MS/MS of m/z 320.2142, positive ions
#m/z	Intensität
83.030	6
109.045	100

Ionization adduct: [M+H]+. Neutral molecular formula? C18H26FN3O. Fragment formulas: 109.045 C7H6F+. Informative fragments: 109.045 = fluorobenzyl. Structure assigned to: 1-(1-{1-[(4-fluorophenyl)methyl]piperidine-2-carbonyl}pyrrolidin-3-yl)methanamine. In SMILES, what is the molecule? NCC1CCN(C(=O)C2CCCCN2Cc2ccc(F)cc2)C1. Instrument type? Bruker timsTOF Pro 2. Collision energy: 60 eV.
